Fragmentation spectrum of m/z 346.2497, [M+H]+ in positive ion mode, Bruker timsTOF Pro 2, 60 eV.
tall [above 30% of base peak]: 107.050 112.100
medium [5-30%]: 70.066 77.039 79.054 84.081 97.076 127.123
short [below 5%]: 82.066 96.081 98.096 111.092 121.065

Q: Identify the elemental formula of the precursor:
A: C20H32N3O2+
Q: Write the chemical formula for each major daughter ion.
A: 127.123 C7H15N2+, 112.100 C6H12N2+, 107.050 C7H7O+, 97.076 C5H9N2+, 84.081 C5H10N+, 79.054 C6H7+, 77.039 C6H5+, 70.066 C4H8N+
Q: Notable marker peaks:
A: 77.039 = phenyl
Q: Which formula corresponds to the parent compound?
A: C20H31N3O2
Q: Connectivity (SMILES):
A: CC1CN(C)CCN1CC(=O)NCc1ccccc1OC1CCCC1
